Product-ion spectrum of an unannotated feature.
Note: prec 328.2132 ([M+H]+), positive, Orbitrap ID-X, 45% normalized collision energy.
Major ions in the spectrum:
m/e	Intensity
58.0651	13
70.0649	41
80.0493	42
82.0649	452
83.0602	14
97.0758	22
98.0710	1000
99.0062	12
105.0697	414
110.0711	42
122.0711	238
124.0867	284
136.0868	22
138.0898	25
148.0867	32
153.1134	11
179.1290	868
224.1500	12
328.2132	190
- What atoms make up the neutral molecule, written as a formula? C18H25N5O
- Degrees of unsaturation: 9
- What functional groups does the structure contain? amide; tertiary amine; aniline nitrogen; benzene ring; piperazine; imidazole
- Suggested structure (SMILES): Cc1ccc(CNC(=O)CN2CCN(c3nccn3C)CC2)cc1
